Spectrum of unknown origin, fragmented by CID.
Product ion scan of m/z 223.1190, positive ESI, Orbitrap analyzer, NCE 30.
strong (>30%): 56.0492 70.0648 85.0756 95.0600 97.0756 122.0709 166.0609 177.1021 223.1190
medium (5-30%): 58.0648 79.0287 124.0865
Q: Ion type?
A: [M+H]+
Q: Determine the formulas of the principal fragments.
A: 166.0609 C7H8N3O2+; 124.0865 C6H10N3+; 122.0709 C6H8N3+; 97.0756 C5H9N2+; 85.0756 C4H9N2+; 70.0648 C4H8N+; 58.0648 C3H8N+; 56.0492 C3H6N+
Q: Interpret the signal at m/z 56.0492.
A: C3H6N+
Q: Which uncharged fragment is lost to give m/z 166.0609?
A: C3H7N
Q: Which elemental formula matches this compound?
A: C10H14N4O2
Q: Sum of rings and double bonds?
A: 6
Q: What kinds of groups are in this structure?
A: carboxylic acid, tertiary amine, piperazine
Q: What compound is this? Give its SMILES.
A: CN1CCN(c2ccc(C(=O)O)nn2)CC1
